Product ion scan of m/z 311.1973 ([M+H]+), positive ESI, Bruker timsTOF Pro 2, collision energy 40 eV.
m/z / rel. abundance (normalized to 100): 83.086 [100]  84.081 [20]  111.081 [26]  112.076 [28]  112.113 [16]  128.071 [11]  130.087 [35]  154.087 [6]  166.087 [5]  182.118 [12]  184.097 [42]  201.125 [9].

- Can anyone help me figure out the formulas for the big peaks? 184.097 C9H14NO3+, 182.118 C10H16NO2+, 130.087 C6H12NO2+, 112.113 C7H14N+, 112.076 C6H10NO+, 111.081 C7H11O+, 84.081 C5H10N+, 83.086 C6H11+
- What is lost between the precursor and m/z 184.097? C7H13NO
- Chemical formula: C16H26N2O4
- What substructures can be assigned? carboxylic acid; amide; piperidine
- Compound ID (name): 1-[3-(cyclohexylformamido)propanoyl]piperidine-3-carboxylic acid
- Proposed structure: O=C(O)C1CCCN(C(=O)CCNC(=O)C2CCCCC2)C1
